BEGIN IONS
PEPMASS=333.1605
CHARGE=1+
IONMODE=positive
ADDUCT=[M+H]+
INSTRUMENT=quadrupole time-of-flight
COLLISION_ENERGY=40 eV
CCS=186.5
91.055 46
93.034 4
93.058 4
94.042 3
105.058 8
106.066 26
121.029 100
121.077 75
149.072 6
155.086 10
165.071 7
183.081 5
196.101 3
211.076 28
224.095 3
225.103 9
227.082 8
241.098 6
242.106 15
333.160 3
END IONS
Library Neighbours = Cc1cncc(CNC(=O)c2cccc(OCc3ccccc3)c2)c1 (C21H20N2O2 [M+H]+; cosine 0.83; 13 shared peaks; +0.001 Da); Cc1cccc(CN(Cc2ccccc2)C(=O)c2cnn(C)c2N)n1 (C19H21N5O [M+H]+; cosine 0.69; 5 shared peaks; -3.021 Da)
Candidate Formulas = C18H21FN2O3 (-1.2 ppm), C21H20N2O2 (+2.2 ppm), C11H26F2N4OS2 (+4.9 ppm), C14H17FN8O (+6.9 ppm); 52 CHNOPSFCl formulas within 10 ppm
Formula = C21H20N2O2
Precursor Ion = C21H21N2O2+
Fragments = 242.106 C14H14N2O2+; 225.103 C14H13N2O+; 211.076 C14H11O2+; 155.086 C12H11+; 121.077 C7H9N2+; 121.029 C7H5O2+; 106.066 C7H8N+; 91.055 C7H7+
Smiles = CC(NC(=O)c1cccc(OCc2ccccc2)c1)c1cccnc1
